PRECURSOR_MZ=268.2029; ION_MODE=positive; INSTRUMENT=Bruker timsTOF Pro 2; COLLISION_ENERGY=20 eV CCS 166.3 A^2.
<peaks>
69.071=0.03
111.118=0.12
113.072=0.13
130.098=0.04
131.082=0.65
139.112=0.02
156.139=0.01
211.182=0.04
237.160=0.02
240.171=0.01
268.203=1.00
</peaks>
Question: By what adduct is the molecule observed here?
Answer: [M+H]+
Question: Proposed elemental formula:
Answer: C14H25N3O2
Question: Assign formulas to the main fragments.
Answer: 130.098 C5H12N3O+; 113.072 C5H9N2O+; 111.118 C8H15+
Question: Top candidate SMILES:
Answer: CNC(=O)NC1CN(C(=O)C2(CC(C)C)CCC2)C1
Question: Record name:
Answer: 3-methyl-1-{1-[1-(2-methylpropyl)cyclobutanecarbonyl]azetidin-3-yl}urea
